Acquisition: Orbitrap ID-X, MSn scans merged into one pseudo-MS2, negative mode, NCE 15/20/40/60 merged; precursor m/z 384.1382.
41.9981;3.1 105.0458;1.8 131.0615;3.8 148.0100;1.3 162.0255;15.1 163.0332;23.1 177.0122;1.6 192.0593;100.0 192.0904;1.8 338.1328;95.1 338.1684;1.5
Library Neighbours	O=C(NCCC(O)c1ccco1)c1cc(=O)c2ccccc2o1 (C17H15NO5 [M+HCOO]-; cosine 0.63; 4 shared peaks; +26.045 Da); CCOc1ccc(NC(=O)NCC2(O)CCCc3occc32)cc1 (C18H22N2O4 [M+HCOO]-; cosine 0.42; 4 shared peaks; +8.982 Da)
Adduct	[M+HCOO]-
Candidate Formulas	C17H23FNO3P (+0.1 ppm), C18H23ClFNO2 (-0.4 ppm), C19H21N3OS (-1.6 ppm), C13H24Cl2FN5 (+2.1 ppm); 26 CHNOPSFCl formulas within 5 ppm
Formula	C19H21N3OS
Precursor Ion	C20H22N3O3S-
Fragments	338.1328 C19H20N3OS-; 192.0593 C9H10N3S-; 163.0332 C8H7N2S-; 162.0255 C8H6N2S-; 41.9981 CNO-
Smiles	CCC(C(=O)NCCc1ncc(-c2cccs2)[nH]1)c1ccccc1
